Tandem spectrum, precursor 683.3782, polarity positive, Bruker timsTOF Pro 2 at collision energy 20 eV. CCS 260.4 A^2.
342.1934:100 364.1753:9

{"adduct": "[2M+H]+", "formula": "C18H23N5O2", "fragments": "342.1934 C18H24N5O2+"}
